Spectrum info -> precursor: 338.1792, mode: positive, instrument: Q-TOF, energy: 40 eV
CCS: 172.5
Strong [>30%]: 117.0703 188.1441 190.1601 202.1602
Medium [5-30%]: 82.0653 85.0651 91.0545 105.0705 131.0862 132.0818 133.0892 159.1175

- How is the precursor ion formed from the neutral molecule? [M+H]+
- Give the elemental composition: C18H27NO3S
- SMILES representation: CCC1CN(S(=O)(=O)C2CCOCC2)CCC1c1ccccc1
- Substance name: 3-ethyl-1-(oxane-4-sulfonyl)-4-phenylpiperidine
